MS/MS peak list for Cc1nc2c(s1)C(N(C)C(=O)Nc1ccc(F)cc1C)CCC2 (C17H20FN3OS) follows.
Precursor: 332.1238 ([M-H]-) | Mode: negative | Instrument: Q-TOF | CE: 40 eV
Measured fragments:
below 5%: m/z 130.0259 140.0538 [C7H10NS-] 130.0303 [C8H4NO-]
5-30%: m/z 179.0622 [C9H8FN2O-]
above 30% of base peak: m/z 124.0562 [C7H7FN-] 150.0361 [C8H5FNO-] 181.0798 [C9H13N2S-] 112.0218 [C5H6NS-] 70.9962
